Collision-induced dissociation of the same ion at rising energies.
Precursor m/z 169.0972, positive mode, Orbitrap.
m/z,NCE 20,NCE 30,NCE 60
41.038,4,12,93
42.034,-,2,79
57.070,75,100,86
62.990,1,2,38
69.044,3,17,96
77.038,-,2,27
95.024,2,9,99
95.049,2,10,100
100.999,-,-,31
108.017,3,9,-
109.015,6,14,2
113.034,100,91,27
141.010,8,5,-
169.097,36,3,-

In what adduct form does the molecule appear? [M+H]+. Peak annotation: 113.034 C4H5N2O2+, 95.024 C4H3N2O+, 69.044 C3H5N2+, 57.070 C4H9+, 41.038 C3H5+. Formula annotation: C8H12N2O2. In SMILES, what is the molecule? CC(C)Cn1cc(C(=O)O)cn1.
